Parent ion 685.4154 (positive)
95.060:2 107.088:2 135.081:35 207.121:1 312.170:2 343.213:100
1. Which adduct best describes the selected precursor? [2M+H]+
2. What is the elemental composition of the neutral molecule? C19H26N4O2
3. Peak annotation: 343.213 C19H27N4O2+, 135.081 C9H11O+
4. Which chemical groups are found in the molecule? amide, secondary amine, benzene ring, pyrrolidine, pyrazole
5. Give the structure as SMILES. CCOc1ccccc1CN(C)C(=O)C1CNCC1c1cnn(C)c1
6. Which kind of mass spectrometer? Bruker timsTOF Pro 2
7. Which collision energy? stepped 20/40/60 eV
8. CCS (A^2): 281.5
